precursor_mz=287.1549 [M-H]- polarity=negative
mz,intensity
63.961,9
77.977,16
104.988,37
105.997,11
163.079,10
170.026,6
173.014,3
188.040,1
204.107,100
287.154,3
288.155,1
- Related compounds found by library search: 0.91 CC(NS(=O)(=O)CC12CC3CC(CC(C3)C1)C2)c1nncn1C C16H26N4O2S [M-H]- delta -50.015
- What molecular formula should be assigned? C12H24N4O2S
- PRECURSOR_FORMULA: C12H23N4O2S-
- What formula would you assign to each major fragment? 204.107 C9H18NO2S-; 173.014 C4H5N4O2S-; 163.079 C7H15O2S-; 105.997 C2H4NO2S-; 77.977 CH2O2S-; 63.961 O2S-
- SMILES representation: CC(NS(=O)(=O)CC(C)C(C)(C)C)c1nncn1C
- Structure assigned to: 2,3,3-trimethyl-N-[1-(4-methyl-4H-1,2,4-triazol-3-yl)ethyl]butane-1-sulfonamide
- MS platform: Bruker timsTOF Pro 2
- CE: 40 eV
- Collision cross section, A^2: 180.8
